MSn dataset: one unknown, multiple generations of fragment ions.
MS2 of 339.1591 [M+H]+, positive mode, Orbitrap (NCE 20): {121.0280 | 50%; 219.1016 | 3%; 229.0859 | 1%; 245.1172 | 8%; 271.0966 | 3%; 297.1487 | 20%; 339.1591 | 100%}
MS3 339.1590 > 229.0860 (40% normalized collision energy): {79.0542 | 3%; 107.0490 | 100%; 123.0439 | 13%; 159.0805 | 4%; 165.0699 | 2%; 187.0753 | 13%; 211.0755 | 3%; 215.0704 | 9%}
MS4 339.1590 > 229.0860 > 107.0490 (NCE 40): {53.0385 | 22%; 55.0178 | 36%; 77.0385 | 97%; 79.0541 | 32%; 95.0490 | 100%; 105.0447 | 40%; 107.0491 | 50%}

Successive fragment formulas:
C21H23O4+ -(C7H10O)-> C14H13O3+ -(C7H6O2)-> C7H7O+
Molecular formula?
C21H22O4
Classification:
Phenylpropanoids and polyketides > Linear 1,3-diarylpropanoids
Identified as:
Licochalcone E
Deduced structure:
C=C(C)C(C)c1cc(C=CC(=O)c2ccc(O)cc2)c(OC)cc1O
